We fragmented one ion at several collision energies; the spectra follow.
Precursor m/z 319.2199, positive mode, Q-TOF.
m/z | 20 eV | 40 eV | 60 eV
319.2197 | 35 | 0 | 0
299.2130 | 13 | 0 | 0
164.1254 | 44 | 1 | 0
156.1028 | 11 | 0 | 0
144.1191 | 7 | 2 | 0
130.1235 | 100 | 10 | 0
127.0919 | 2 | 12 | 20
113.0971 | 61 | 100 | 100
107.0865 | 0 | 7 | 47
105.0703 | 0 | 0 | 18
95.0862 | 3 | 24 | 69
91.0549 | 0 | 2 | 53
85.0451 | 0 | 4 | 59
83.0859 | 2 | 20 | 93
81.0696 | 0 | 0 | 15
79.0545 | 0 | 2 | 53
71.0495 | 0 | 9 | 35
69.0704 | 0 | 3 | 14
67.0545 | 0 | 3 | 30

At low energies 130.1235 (C7H16NO+) dominates the spectrum; 113.0971 (C7H13O+) does so at high energies.
adduct	[M+H]+
fragments	299.2130 C16H28FN2O2+; 164.1254 C8H16F2N+; 156.1028 C8H14NO2+; 130.1235 C7H16NO+; 127.0919 C8H12F+; 113.0971 C7H13O+; 105.0703 C8H9+; 95.0862 C7H11+
formula	C16H28F2N2O2
smiles	CC1COCCC1CNC(=O)NC(C)C1CCC(F)(F)CC1
